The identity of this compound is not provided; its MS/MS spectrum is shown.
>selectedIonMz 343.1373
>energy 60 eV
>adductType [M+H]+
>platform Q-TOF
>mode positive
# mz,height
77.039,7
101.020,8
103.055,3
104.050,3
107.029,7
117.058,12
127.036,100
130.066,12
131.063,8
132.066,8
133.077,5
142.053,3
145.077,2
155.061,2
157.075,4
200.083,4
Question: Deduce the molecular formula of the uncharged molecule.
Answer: C18H16F2N4O
Question: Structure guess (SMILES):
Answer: Cc1cc(NC(=O)NCc2ccc(F)cc2F)nn1-c1ccccc1
Question: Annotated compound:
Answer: 1-[(2,4-difluorophenyl)methyl]-3-(5-methyl-1-phenyl-1H-pyrazol-3-yl)urea
